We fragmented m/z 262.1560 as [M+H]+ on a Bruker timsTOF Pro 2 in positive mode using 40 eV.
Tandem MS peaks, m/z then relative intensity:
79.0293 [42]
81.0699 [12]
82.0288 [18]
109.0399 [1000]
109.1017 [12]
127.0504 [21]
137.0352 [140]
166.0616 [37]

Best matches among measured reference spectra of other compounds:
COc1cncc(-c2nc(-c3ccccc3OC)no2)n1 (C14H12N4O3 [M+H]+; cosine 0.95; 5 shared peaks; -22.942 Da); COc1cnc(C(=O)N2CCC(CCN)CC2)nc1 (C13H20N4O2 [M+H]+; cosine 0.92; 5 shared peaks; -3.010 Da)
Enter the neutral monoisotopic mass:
261.1477
What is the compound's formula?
C14H19N3O2
If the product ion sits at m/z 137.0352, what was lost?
C8H15N
Suggested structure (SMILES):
c1ncc(OC)nc1C(=O)N1CC(C)(C)C1C1CC1
